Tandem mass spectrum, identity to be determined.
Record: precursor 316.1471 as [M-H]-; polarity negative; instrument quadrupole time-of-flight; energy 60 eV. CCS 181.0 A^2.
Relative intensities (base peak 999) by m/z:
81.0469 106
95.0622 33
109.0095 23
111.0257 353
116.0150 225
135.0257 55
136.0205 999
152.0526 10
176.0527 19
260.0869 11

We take [M-H]-, so the intact neutral weighs 316.1471 + 1.0073 = 317.1544 Da.
Mass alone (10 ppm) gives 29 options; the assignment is C17H20FN3O2, error +1.3 ppm, RDBE 9.
Fragment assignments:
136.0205 C7H3FNO-, loss of C10H16N2O
135.0257 C8H4FO-, loss of C9H15N3O
111.0257 C6H4FO-, loss of C11H15N3O
So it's Cc1cc(C(=O)NC2CC(C)(C)Oc3cc(F)ccc32)n(C)n1, which fits C17H20FN3O2.
